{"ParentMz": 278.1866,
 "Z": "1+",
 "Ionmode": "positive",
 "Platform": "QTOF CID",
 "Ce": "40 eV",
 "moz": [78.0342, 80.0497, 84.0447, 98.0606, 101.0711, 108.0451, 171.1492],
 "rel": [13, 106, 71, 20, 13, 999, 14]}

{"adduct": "[M+H]+", "neutral_mass": "277.1790", "precursor_ion": "C15H24N3O2+", "fragments": "108.0451 C6H6NO+, 84.0447 C4H6NO+, 80.0497 C5H6N+", "formula": "C15H23N3O2", "rdbe": "6", "groups": "amide; lactam", "smiles": "Cc1cc[nH]c1C(=O)NC1CCC(=O)NC1C(C)(C)C", "name": "N-[(2S,3R)-2-tert-butyl-6-oxopiperidin-3-yl]-3-methyl-1H-pyrrole-2-carboxamide"}
